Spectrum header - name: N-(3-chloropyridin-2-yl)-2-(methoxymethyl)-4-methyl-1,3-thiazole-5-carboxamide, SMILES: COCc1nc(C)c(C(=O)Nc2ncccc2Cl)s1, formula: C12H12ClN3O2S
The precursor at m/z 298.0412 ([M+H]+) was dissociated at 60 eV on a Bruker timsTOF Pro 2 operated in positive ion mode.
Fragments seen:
{181.0172, 98}; {155.0012, 48}; {153.0218, 62}; {142.0319, 21}; {118.0526, 27}; {111.9952, 238}; {98.0605, 1000}; {76.0183, 43}; {72.0027, 27}; {70.9950, 32}
Ion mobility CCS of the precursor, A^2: 163.6
